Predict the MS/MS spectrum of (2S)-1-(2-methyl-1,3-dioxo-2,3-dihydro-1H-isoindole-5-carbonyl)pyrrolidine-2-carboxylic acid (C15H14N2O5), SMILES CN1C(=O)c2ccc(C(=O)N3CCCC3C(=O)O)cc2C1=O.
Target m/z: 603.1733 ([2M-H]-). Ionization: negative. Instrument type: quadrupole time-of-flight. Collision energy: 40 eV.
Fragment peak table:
mz: [257.0938, 301.0843, 229.0985, 160.0412, 201.0666, 202.0712]
ab: [100, 34, 19, 14, 4, 2]
Ion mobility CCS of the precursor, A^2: 228.1
